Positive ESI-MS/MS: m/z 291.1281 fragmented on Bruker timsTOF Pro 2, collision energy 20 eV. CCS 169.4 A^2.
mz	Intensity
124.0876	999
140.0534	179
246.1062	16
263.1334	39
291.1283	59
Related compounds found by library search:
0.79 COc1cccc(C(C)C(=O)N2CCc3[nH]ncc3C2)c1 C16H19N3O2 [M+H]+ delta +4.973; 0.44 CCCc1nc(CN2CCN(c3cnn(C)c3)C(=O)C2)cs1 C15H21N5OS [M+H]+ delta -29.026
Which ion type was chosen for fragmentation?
[M+H]+
Mass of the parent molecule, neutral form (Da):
290.1201
Formula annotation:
C14H18N4OS
Determine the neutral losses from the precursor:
CO (carbon monoxide) to 263.1334
Key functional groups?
amide, thiophene, pyrazole
Any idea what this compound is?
2-[(1-methyl-1H-pyrazol-4-yl)amino]-1-{4H,5H,6H,7H-thieno[3,2-c]pyridin-5-yl}propan-1-one
Report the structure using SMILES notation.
CC(Nc1cnn(C)c1)C(=O)N1CCc2sccc2C1
